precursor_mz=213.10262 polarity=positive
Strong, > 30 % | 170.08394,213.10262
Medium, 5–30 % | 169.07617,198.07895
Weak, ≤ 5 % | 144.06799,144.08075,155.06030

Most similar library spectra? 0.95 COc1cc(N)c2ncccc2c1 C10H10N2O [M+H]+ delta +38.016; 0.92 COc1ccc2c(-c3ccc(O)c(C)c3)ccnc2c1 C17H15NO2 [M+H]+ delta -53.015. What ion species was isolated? [M+H]+. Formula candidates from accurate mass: C5H14ClFN6 (+0.4 ppm), C13H12N2O (+1.8 ppm), C10H13FN2O2 (-3.6 ppm), C5H16N4O3S (+4.9 ppm). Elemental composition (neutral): C13H12N2O. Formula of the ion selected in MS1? C13H13N2O+. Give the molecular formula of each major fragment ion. 198.07895 C12H10N2O+, 170.08394 C11H10N2+, 169.07617 C11H9N2+. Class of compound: Alkaloids and derivatives > Harmala alkaloids. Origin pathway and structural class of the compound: Alkaloids; Tryptophan alkaloids. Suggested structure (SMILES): COc1ccc2c(c1)[nH]c1c(C)nccc12. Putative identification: Harmine. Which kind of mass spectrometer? Orbitrap ID-X. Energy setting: NCE 20/45/60 merged.
